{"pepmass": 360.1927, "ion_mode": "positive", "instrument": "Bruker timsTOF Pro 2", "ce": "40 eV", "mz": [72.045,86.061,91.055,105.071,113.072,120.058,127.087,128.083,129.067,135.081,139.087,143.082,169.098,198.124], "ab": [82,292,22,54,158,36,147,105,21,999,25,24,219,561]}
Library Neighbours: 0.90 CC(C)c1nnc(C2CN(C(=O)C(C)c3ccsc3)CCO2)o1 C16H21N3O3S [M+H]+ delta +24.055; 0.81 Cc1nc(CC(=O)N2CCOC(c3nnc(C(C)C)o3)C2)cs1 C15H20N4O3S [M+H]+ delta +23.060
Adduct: [M+H]+
Candidate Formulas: C10H27FN7O4P (+2.2 ppm), C18H30ClNO4 (-2.5 ppm), C19H25N3O4 (+2.6 ppm), C19H26ClN5 (-6.3 ppm); 48 CHNOPSFCl formulas within 10 ppm
Formula: C19H25N3O4
Groups: amide, methoxy, benzene ring, morpholine
Smiles: COc1cc(CC(=O)N2CCOC(c3nnc(C(C)C)o3)C2)ccc1C
